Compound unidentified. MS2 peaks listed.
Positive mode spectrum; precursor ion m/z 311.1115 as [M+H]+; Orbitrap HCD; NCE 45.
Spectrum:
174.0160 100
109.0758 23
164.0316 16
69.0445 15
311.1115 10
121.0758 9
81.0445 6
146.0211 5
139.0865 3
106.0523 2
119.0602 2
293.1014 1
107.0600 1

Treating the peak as [M+H]+ leaves a neutral of 311.1115 - 1.0073 = 310.1042 Da.
Accurate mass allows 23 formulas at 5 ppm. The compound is C14H13F3N4O (+0.3 ppm, 9 rings plus double bonds).
Fragment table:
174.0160 C7H3F3NO+, loss of C7H11N3
121.0758 C7H9N2+, loss of C7H5F3N2O
109.0758 C6H9N2+, loss of C8H5F3N2O
81.0445 C4H5N2+, loss of C10H9F3N2O
69.0445 C3H5N2+, loss of C11H9F3N2O
Identified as O=C(c1ccc(C(F)(F)F)nc1)N1CC(Cn2ccnc2)C1 (molecular formula C14H13F3N4O).
